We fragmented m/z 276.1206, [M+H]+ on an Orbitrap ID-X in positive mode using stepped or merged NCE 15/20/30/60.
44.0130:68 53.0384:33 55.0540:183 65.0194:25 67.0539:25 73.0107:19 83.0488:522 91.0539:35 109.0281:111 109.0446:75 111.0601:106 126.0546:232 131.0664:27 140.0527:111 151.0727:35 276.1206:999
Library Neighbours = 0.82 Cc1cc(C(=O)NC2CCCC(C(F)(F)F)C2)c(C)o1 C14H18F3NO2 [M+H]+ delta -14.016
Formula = C13H16F3NO2
Fragments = 151.0727 C7H10F3+, 126.0546 C6H8NO2+, 111.0601 C7H8F+, 109.0446 C7H6F+, 109.0281 C6H5O2+, 83.0488 C5H7O+, 55.0540 C4H7+, 44.0130 CH2NO+
Smiles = Cc1cc(C(=O)NC2CCC(C(F)(F)F)CC2)co1
Name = 5-methyl-N-[4-(trifluoromethyl)cyclohexyl]furan-3-carboxamide
